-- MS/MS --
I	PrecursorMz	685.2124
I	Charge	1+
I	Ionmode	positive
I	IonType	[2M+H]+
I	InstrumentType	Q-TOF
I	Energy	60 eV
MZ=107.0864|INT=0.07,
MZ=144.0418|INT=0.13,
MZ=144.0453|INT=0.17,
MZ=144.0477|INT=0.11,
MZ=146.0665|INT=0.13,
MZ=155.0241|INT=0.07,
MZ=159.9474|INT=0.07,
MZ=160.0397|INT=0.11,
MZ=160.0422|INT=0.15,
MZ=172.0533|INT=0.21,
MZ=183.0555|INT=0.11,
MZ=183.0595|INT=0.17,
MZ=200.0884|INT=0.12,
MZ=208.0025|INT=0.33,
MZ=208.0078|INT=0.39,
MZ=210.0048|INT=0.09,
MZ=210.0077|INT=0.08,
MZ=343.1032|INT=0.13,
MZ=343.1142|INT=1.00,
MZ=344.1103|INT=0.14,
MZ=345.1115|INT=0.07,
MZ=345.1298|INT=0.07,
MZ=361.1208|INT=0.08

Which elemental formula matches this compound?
C18H18N2O3S
Assign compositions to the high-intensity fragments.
208.0078 C9H6NO3S+; 144.0453 C9H6NO+; 107.0864 C8H11+
Name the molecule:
2-oxo-N-(3-phenylpropyl)-1,2-dihydroquinoline-6-sulfonamide
What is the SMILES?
O=c1ccc2cc(S(=O)(=O)NCCCc3ccccc3)ccc2[nH]1
